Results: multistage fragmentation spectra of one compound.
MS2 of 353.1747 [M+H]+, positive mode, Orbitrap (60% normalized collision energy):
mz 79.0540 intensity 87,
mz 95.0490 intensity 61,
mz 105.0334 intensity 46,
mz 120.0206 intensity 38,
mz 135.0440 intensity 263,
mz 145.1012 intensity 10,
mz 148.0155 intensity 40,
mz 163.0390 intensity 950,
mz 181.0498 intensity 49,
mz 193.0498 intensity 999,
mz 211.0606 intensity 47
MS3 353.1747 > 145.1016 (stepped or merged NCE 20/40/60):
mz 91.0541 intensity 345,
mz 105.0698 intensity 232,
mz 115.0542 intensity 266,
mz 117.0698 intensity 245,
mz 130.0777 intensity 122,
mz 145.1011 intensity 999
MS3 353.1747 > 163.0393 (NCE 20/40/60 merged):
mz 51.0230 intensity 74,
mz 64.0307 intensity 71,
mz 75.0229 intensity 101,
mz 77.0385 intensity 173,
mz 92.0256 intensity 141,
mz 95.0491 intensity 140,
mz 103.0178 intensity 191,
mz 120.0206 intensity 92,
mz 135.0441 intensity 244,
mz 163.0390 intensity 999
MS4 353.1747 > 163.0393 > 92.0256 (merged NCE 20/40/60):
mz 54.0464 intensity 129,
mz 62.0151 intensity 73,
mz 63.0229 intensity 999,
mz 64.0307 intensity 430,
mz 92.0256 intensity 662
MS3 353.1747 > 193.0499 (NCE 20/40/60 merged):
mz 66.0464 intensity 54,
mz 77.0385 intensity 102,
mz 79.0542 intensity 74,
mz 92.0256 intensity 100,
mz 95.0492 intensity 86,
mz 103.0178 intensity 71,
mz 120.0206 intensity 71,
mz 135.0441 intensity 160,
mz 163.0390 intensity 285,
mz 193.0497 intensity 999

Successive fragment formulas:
C22H25O4+ -(C11H12O4)-> C11H13+
C22H25O4+ -(C13H18O)-> C9H7O3+
C22H25O4+ -(C12H16)-> C10H9O4+
- Predicted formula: C22H24O4
- Chemical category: Phenylpropanoids and polyketides > Flavonoids > Flavans
- NP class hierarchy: Shikimates and Phenylpropanoids / Flavonoids / Flavanones
- What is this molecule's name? candidone
- Proposed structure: COc1cc(OC)c2c(c1CC=C(C)C)OC(c1ccccc1)CC2=O
- Known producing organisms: Tephrosia candida, Pongamia pinnata, Tephrosia quercetorum, Tephrosia elata and 1 more
